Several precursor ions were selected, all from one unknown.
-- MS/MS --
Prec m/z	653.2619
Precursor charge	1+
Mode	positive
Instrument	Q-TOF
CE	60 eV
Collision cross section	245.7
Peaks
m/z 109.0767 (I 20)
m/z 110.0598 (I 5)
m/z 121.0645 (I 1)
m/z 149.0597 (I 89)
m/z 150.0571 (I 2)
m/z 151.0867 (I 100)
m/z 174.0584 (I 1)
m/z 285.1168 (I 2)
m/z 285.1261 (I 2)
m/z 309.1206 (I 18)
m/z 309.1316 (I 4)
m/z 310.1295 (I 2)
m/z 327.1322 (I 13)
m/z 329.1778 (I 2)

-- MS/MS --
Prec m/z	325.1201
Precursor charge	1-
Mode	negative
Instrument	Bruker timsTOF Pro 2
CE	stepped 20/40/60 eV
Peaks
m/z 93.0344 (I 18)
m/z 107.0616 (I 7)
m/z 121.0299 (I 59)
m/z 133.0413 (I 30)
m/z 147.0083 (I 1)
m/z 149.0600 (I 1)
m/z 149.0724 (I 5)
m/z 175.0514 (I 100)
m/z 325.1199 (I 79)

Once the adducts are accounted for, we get 326.1273 from 653.2619 as [2M+H]+, 326.1274 from 325.1201 as [M-H]-.
1. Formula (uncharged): C18H18N2O4
2. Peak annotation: from the [M-H]- precursor, 175.0514 C9H7N2O2-, 133.0413 C7H5N2O-, 121.0299 C7H5O2-, 107.0616 C6H7N2-, 93.0344 C6H5O-
3. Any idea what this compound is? 2-(2,3-dihydro-1,4-benzodioxin-6-yl)-N-(3-acetamidophenyl)acetamide
4. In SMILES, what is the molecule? CC(=O)Nc1cccc(NC(=O)Cc2ccc3c(c2)OCCO3)c1
